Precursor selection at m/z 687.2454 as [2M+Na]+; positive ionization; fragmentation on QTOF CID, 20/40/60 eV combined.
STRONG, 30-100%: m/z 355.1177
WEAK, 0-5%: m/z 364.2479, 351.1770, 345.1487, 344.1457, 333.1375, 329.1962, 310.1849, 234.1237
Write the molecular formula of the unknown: C16H17FN4O3. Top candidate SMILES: COc1cc(=O)[nH]cc1C(=O)N1CCN(c2cncc(F)c2)CC1. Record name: 5-[4-(5-fluoropyridin-3-yl)piperazine-1-carbonyl]-4-methoxy-1,2-dihydropyridin-2-one.
